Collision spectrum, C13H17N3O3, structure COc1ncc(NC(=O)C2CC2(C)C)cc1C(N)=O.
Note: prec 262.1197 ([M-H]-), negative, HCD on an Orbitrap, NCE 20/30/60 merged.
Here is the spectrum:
                 m/z    RelativeIntensity
=========================================
             151.038                  100
             262.119                   87
             247.096                   45
             108.033                   23
             135.020                   21
             178.026                   14
              41.998                   10
             166.061                    7
